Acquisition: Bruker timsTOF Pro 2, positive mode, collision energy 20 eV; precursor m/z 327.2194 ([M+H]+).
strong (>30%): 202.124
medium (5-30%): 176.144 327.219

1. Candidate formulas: C16H27FN4O2 (+1.0 ppm), C18H31ClN2O (-1.1 ppm), C19H26N4O (+4.5 ppm), C15H32ClFN2O2 (-4.6 ppm); 19 CHNOPSFCl formulas within 10 ppm
2. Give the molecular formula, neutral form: C19H26N4O
3. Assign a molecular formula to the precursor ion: C19H27N4O+
4. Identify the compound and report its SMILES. Cn1cc(CCNC(=O)N2CCCCC2Cc2ccccc2)cn1
